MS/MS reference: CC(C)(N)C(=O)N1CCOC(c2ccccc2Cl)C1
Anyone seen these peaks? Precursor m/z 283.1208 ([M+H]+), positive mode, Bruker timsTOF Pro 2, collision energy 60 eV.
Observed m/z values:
130.0661 100
119.0732 72
118.0660 66
117.0582 45
91.0556 43
125.0154 43
127.0559 41
144.0816 32
128.0628 24
128.0487 21
101.0403 20
115.0546 20
77.0398 20
116.0592 20
103.0562 19
164.0273 19
